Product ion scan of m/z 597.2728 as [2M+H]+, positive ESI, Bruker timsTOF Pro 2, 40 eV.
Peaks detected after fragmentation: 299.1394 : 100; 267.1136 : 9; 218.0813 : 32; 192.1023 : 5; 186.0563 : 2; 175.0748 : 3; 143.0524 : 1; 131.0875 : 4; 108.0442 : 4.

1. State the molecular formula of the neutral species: C17H18N2O3
2. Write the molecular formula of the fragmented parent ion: C34H37N4O6+
3. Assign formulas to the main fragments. 299.1394 C17H19N2O3+; 267.1136 C16H15N2O2+; 218.0813 C12H12NO3+; 192.1023 C11H14NO2+; 108.0442 C6H6NO+
4. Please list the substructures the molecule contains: ester; amide; methoxy; benzene ring
5. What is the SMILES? COC(=O)c1cccc2c1CCN(C(=O)c1c[nH]cc1C)C2
6. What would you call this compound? methyl 2-(4-methyl-1H-pyrrole-3-carbonyl)-1,2,3,4-tetrahydroisoquinoline-5-carboxylate
